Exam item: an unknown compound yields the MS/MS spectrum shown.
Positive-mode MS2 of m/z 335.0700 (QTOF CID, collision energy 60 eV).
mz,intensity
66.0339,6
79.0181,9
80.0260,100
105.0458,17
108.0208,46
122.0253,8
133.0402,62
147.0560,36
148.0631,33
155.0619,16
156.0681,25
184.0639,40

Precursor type [M+H]+; M(neutral) = 335.0700 - 1.0073 = 334.0627 Da.
formula_candidates=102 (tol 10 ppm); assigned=C15H14N2O5S; error=+1.1 ppm; rdbe=10
Fragment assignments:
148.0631 C8H8N2O+, loss of C7H7O4S
147.0560 C8H7N2O+, loss of C7H8O4S
133.0402 C7H5N2O+, loss of C8H10O4S
105.0458 C6H5N2+, loss of C9H10O5S
80.0260 C5H4O+, loss of C10H11N2O4S
Rough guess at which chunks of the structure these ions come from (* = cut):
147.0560 *c1ccc(-c2noc(*)n2)cc1
80.0260 *Cc1ccc(*)o1
Assigned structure COc1ccc(-c2noc(-c3ccc(CS(C)(=O)=O)o3)n2)cc1; molecular formula C15H14N2O5S.
